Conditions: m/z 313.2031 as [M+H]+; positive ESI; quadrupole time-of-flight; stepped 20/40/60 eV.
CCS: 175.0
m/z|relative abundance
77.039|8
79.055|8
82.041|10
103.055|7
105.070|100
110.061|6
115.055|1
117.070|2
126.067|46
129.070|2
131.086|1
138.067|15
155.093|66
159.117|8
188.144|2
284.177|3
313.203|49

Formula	C18H24N4O
Smiles	Cc1ccccc1CC(NCc1nnc2n1CCOC2)C1CC1
